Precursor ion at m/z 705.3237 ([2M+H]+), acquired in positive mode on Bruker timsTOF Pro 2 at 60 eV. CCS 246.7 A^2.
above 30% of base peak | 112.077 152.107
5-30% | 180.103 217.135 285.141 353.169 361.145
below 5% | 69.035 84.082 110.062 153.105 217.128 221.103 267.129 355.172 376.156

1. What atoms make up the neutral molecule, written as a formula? C18H22F2N2O3
2. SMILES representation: Cc1ccc(NC(=O)C2CCN(C(=O)C3CC3)CC2)cc1OC(F)F
3. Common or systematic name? 1-cyclopropanecarbonyl-N-[3-(difluoromethoxy)-4-methylphenyl]piperidine-4-carboxamide
